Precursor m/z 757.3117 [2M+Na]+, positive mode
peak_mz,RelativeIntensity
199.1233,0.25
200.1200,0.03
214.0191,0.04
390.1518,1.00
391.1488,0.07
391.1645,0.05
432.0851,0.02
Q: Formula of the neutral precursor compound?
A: C17H20F3N5O
Q: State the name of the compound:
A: 3-(phenylamino)-N-[1-(2,2,2-trifluoroethyl)-1H-pyrazol-3-yl]piperidine-1-carboxamide
Q: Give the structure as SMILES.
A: O=C(Nc1ccn(CC(F)(F)F)n1)N1CCCC(Nc2ccccc2)C1
Q: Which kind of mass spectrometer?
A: Bruker timsTOF Pro 2
Q: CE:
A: 40 eV
Q: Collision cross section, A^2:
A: 258.3
